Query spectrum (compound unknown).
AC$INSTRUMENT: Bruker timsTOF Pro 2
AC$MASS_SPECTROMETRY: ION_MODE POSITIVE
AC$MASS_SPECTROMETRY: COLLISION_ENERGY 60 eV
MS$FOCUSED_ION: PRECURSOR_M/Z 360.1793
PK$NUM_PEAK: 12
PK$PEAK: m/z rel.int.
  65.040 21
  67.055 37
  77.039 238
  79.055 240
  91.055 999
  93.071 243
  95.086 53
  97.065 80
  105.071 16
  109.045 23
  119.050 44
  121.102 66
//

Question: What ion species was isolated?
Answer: [M+H]+
Question: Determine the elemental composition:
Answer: C18H24F3NO3
Question: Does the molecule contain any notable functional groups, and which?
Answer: alcohol, secondary amine, benzene ring, trifluoromethyl
Question: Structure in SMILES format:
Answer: OCC(NC1CCC2(CCCO2)CC1)c1ccccc1OC(F)(F)F
Question: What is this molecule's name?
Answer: 2-({1-oxaspiro[4.5]decan-8-yl}amino)-2-[2-(trifluoromethoxy)phenyl]ethan-1-ol
